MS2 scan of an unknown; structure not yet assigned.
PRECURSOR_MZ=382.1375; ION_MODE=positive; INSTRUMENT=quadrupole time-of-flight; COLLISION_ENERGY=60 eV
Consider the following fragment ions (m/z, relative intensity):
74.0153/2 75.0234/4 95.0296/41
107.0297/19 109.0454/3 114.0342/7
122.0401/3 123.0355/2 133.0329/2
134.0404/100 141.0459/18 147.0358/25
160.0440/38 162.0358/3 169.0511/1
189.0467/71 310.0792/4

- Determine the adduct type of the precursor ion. [M+H]+
- Uncharged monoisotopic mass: 381.1289
- Can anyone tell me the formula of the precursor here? C21H18F2N3O2+
- Key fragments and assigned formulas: 134.0404 C8H5FN+, 107.0297 C7H4F+, 95.0296 C6H4F+
- m/z 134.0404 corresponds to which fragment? C8H5FN+
- Lost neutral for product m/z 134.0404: C13H13FN2O2
- Based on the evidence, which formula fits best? C21H17F2N3O2
- What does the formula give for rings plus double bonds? 14
- Notes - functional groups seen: amide; benzene ring; aryl fluoride
- Annotated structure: O=C(c1nn(-c2ccc(F)cc2)ccc1=O)N(c1ccc(F)cc1)C1CCC1
- What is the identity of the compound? N-cyclobutyl-N,1-bis(4-fluorophenyl)-4-oxo-1,4-dihydropyridazine-3-carboxamide
